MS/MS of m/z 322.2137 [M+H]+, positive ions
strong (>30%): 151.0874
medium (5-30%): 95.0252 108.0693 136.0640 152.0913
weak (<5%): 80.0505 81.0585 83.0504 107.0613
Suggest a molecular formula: C17H27N3O3. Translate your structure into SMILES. CC1(C)CN(C(=O)c2cc(C(C)(C)C)n[nH]2)CC2(CCOC2)O1. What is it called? 9-(3-tert-butyl-1H-pyrazole-5-carbonyl)-7,7-dimethyl-2,6-dioxa-9-azaspiro[4.5]decane. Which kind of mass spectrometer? Bruker timsTOF Pro 2. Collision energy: 60 eV.
